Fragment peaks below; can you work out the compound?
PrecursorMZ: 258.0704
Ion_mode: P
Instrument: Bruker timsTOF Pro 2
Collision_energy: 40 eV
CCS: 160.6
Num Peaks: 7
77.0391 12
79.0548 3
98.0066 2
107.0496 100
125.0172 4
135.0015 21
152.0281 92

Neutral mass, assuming [M+H]+: 258.0704 - 1.0073 = 257.0631 Da.
26 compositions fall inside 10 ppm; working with C13H11N3OS (+3.3 ppm; RDBE 10).
Taking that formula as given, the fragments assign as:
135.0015 C6H3N2S+, loss of C7H9NO
125.0172 C5H5N2S+, loss of C8H7NO
107.0496 C7H7O+, loss of C6H5N3S; hydroxybenzyl
79.0548 C6H7+, loss of C7H5N3OS
77.0391 C6H5+, loss of C7H7N3OS; phenyl
We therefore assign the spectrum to c1cc(CN)ccc1Oc1ncnc2ccsc12, a compound of formula C13H11N3OS.
